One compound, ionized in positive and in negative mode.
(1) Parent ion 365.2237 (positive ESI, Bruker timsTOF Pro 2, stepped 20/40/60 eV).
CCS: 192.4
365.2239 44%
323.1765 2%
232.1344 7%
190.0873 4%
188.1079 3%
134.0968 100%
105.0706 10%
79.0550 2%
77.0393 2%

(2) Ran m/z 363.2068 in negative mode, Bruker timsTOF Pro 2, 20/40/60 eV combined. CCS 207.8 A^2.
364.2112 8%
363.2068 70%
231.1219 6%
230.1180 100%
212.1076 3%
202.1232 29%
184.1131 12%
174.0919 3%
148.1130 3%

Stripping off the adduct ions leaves 364.2164 from 365.2237 as [M+H]+, 364.2141 from 363.2068 as [M-H]-.
- Which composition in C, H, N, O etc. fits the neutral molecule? C23H28N2O2
- Write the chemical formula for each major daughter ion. from the [M+H]+ precursor, 232.1344 C14H18NO2+; 190.0873 C11H12NO2+; 134.0968 C9H12N+; 105.0706 C8H9+
- Canonical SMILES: CC(C)c1cccc(C)c1NC(=O)C1CC(=O)N(c2cccc(C)c2C)C1
